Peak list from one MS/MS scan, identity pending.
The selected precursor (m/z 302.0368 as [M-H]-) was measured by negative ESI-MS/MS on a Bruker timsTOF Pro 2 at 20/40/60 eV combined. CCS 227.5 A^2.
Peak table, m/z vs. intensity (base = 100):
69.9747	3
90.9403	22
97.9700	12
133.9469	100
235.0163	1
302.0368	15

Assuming [M-H]-, subtracting the adduct gives 302.0368 + 1.0073 = 303.0441 Da for the neutral.
Accurate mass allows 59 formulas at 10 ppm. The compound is C11H14ClN3O3S (-1.2 ppm, 6 rings plus double bonds).
Major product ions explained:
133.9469 C3HClNOS-, loss of C8H12N2O2
97.9700 C3NOS-, loss of C8H13ClN2O2
69.9747 C2NS-, loss of C9H13ClN2O3
Product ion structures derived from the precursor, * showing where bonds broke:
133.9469 *c1snc(O)c1Cl
97.9700 *c1snc(O)c1*
Hence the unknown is CNC(=O)C1CCCCN1C(=O)c1snc(O)c1Cl, corresponding to C11H14ClN3O3S.
